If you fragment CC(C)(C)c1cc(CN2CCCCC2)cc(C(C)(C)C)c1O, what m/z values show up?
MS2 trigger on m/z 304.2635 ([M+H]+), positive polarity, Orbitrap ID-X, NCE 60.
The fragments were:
ms2 = [(69.0696, 3, "C5H9+"), (86.0960, 17, "C5H12N+"), (119.0850, 5, "C9H11+"), (121.1008, 9, "C9H13+"), (133.1006, 7, "C10H13+"), (161.0960, 4, "C11H13O+"), (161.1323, 6, "C12H17+"), (175.1484, 3, "C13H19+"), (187.1116, 4, "C13H15O+"), (203.1429, 73, "C14H19O+"), (219.1743, 100, "C15H23O+")]
